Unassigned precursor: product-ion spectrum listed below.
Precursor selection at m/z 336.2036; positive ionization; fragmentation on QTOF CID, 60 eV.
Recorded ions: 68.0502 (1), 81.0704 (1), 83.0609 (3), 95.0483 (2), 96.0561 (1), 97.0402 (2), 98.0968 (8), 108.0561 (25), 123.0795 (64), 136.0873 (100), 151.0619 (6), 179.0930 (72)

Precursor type [M+H]+; M(neutral) = 336.2036 - 1.0073 = 335.1963 Da.
Mass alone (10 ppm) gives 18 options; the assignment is C16H25N5O3, error +1.7 ppm, RDBE 7.
Here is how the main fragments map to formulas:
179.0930 C8H11N4O+, loss of C8H15NO2
136.0873 C7H10N3+, loss of C9H16N2O3
123.0795 C8H11O+, loss of C8H15N5O2
108.0561 C5H6N3+, loss of C11H20N2O3
98.0968 C6H12N+, loss of C10H14N4O3
Give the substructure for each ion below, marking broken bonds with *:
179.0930 *C(=O)NCCc1nnc2n1CCC2
136.0873 *CCc1nnc2n1CCC2
108.0561 *c1nnc2n1CCC2
98.0968 *N1CC(C)C(*)(C)C1
The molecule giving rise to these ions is COC(=O)C1(C)CN(C(=O)NCCc2nnc3n2CCC3)CC1C (C16H25N5O3).
